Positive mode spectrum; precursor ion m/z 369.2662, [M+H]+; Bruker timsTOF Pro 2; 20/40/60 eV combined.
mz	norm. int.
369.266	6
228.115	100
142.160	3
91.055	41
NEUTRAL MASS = 368.2576
PRECURSOR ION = C22H33N4O+
FRAGMENTS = 228.115 C13H14N3O+; 142.160 C9H20N+; 91.055 C7H7+
DIAGNOSTIC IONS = 91.055 = benzyl/tropylium
FORMULA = C22H32N4O
RDBE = 9
GROUPS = urea; benzene ring; imidazole
SMILES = CN(C(=O)NCCc1nccn1Cc1ccccc1)C1CCC(C)(C)CC1
